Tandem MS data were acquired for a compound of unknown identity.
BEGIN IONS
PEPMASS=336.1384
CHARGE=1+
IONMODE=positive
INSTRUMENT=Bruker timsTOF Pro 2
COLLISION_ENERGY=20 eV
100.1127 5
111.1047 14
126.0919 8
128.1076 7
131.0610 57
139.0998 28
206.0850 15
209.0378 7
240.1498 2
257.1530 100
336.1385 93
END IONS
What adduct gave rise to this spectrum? [M+H]+
Neutral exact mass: 335.1304
Fragment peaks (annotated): 257.1530 C15H19N3O+; 139.0998 C8H13NO+; 131.0610 C8H7N2+; 126.0919 C7H12NO+; 111.1047 C7H13N+
What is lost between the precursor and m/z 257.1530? CH3O2S
Formula: C16H21N3O3S
Sum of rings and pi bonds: 8
Substructure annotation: amide, aniline nitrogen, nitrile, sulfonamide, benzene ring, piperidine
Identify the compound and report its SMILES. CC1CCN(C(=O)CN(c2cccc(C#N)c2)S(C)(=O)=O)CC1
